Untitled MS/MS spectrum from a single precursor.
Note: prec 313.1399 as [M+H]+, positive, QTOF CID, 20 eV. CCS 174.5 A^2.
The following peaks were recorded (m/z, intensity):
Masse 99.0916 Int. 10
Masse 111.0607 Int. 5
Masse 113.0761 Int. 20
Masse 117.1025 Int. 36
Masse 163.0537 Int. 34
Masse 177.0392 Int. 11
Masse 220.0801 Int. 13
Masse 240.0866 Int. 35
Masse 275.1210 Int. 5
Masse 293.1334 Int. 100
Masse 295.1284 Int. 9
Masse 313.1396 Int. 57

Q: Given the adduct [M+H]+, what is the neutral mass? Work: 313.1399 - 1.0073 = 312.1326 Da.
formula_candidates=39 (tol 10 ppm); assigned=C12H22F2N2O3S; error=+2.3 ppm; rdbe=2
Sub-formulas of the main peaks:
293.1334 C12H22FN2O3S+, loss of hydrogen fluoride (FH)
240.0866 C9H16F2NO2S+, loss of C3H7NO
163.0537 C5H11N2O2S+, loss of C7H12F2O
117.1025 C5H13N2O+, loss of C7H10F2O2S
113.0761 C7H10F+, loss of C5H13FN2O3S
We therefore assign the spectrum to C(=O)(NCC)C(C)NS(=O)(=O)CC1CCC(F)(F)CC1, a compound of formula C12H22F2N2O3S.
